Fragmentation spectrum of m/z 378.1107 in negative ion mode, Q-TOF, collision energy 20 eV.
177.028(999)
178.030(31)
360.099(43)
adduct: [M-H]-
neutral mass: 379.1177
candidate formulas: C15H20F3N3O3S (+0.6 ppm), C11H27FN3O4PS2 (+4.0 ppm), C12H16F3N7O4 (-9.5 ppm), C24H17N3S (+9.6 ppm); 124 CHNOPSFCl formulas within 10 ppm
formula: C15H20F3N3O3S
smiles: CC1CCC(NC(=O)CS(=O)Cc2nc(O)cc(C(F)(F)F)n2)CC1
